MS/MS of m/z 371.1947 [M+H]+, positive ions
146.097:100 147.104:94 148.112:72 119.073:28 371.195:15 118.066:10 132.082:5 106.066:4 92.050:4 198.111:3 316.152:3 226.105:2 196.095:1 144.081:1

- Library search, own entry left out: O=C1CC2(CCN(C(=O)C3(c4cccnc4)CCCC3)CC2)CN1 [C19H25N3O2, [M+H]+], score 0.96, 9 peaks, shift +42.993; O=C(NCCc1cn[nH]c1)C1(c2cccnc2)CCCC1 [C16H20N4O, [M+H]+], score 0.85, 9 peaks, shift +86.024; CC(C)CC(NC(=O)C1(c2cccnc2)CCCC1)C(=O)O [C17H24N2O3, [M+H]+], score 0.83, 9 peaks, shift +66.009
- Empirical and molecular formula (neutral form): C19H25F3N2O2
- What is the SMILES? CC(O)(C1CCN(C(=O)C2(c3cccnc3)CCCC2)CC1)C(F)(F)F
- Which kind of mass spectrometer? Bruker timsTOF Pro 2
- Energy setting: 40 eV
- CCS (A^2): 183.1
